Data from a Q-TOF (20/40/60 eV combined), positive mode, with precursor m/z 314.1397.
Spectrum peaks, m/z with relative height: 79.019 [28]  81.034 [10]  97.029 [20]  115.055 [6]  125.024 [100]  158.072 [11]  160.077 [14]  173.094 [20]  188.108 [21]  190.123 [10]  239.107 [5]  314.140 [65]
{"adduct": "[M+H]+", "formula": "C18H19NO4", "smiles": "COc1ccc2c(c1)C1(CC1)CN(Cc1ccc(C(=O)O)o1)C2", "name": "5-({6'-methoxy-2',3'-dihydro-1'H-spiro[cyclopropane-1,4'-isoquinolin]-2'-yl}methyl)furan-2-carboxylic acid"}
